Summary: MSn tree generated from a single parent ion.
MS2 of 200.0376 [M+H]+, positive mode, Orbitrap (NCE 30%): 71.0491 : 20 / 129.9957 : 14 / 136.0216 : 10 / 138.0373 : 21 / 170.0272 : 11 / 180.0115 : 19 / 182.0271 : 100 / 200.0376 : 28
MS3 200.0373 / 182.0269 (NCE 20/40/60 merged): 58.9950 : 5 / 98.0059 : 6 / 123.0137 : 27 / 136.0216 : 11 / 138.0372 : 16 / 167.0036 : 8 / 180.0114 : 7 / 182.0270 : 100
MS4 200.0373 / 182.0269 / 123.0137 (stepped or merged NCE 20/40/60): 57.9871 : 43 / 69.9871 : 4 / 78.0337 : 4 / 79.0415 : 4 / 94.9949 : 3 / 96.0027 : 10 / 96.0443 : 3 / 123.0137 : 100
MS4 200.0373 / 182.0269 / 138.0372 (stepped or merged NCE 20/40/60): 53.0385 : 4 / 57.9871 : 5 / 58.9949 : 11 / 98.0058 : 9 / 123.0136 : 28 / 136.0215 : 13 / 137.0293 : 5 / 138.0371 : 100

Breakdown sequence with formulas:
C8H10NO3S+, minus H2O gives C8H8NO2S+, minus C2H3O2 gives C6H5NS+
C8H10NO3S+, minus H2O gives C8H8NO2S+, minus CO2 gives C7H8NS+
formula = C8H9NO3S
smiles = n1cc(C(=O)O)sc1C1CCCO1
name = 2-(oxolan-2-yl)-1,3-thiazole-5-carboxylic acid
